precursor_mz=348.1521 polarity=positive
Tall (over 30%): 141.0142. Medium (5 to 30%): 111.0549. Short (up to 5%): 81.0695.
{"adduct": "[M+H]+", "neutral_mass": "347.1445", "formula": "C18H19F2N3O2", "fragments": "141.0142 C7H3F2O+; 111.0549 C5H7N2O+", "smiles": "Cc1ccc(OCC2CCN(C(=O)c3ccc(F)cc3F)CC2)nn1", "instrument": "Orbitrap ID-X", "collision_energy": "NCE 60%"}
